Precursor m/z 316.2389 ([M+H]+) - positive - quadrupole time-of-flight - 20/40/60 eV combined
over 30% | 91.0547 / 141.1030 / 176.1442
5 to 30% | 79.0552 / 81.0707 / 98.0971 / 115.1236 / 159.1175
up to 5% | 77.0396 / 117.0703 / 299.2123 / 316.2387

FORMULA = C19H29N3O
SMILES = NC1CCCC(NC(=O)NC2CCCC(c3ccccc3)C2)C1
